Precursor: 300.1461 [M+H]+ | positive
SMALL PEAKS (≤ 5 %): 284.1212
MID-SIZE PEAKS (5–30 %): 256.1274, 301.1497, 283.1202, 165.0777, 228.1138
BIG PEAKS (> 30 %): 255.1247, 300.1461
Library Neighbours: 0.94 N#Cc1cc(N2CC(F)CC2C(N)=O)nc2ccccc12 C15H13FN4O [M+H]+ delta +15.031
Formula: C15H17N5O2
Smiles: NC(=O)c1cncc(N2CCN(c3cccc(O)c3)CC2)n1
Instrument: Bruker timsTOF Pro 2
Collision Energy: 20 eV
Ccs: 170.8
